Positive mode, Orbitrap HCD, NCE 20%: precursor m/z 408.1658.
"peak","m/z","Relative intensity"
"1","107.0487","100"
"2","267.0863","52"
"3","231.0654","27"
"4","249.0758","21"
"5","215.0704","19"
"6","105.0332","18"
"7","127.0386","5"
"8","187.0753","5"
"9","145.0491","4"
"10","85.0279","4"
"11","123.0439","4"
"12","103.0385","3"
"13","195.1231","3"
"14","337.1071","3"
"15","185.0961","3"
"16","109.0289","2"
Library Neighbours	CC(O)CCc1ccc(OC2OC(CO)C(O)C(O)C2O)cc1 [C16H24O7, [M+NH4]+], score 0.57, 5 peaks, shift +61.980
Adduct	[M+NH4]+
Candidate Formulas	C13H22N6O6S (-0.5 ppm), C20H22O8 (+1.3 ppm), C10H19F4N8O2P (+3.9 ppm); 71 CHNOPSFCl formulas within 5 ppm
Formula	C20H22O8
Fragments	267.0863 C13H15O6+; 249.0758 C13H13O5+; 231.0654 C13H11O4+; 215.0704 C13H11O3+; 187.0753 C12H11O2+; 127.0386 C6H7O3+; 107.0487 C7H7O+; 105.0332 C7H5O+
Rdbe	10
Class	Carbohydrates and carbohydrate conjugates
Np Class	Shikimates and Phenylpropanoids > Phenolic acids (C6-C1)
Name	Populin
Smiles	O=C(OCC1OC(Oc2ccccc2CO)C(O)C(O)C1O)c1ccccc1
Main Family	Salicaceae
